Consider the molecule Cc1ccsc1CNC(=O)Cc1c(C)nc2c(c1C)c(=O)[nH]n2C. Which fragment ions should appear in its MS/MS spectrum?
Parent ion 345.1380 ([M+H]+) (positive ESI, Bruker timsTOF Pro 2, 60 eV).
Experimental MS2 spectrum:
111.027 100 C6H7S+
190.099 57 C10H12N3O+
175.075 38
176.082 37 C9H10N3O+
120.082 28
77.039 15
118.066 8
133.090 6
119.074 6
67.055 6
149.108 6
CCS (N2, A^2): 186.8
